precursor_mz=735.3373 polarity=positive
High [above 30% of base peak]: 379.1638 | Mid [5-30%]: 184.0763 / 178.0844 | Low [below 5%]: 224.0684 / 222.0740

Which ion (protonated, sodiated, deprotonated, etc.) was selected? [2M+Na]+
So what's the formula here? C20H24N2O4
Present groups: carboxylic acid; amide; benzene ring
Candidate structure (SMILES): Cn1c(C(=O)N(CCC(=O)O)C2CCOCC2)ccc1-c1ccccc1
MS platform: Bruker timsTOF Pro 2
Which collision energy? 20/40/60 eV combined
Collision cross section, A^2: 271.7
